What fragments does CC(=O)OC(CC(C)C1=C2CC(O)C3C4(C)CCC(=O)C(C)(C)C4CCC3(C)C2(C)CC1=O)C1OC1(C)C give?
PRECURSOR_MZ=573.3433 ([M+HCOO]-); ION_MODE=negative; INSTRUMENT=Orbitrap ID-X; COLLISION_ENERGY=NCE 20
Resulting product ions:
44.9976|37 (CHO2-)
59.0132|47
449.3043|2 (C30H41O3-)
509.3275|100 (C32H45O5-)
527.3394|3 (C32H47O6-)
573.3421|3
